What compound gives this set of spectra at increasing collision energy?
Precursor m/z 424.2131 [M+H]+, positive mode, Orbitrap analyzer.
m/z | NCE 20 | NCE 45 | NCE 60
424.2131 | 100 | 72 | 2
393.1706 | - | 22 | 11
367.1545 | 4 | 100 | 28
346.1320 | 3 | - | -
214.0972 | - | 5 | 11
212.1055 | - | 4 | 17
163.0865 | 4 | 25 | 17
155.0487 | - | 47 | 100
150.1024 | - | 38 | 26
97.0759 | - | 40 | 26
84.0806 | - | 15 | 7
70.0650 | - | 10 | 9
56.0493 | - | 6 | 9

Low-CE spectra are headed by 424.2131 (C26H26N5O+); high-CE spectra are headed by 155.0487 (C11H7O+).
- Which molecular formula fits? C26H25N5O
- Putative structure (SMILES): CN1CCN(c2ccc(-c3ccc(NC(=O)c4cccc5ccccc45)cc3)nn2)CC1
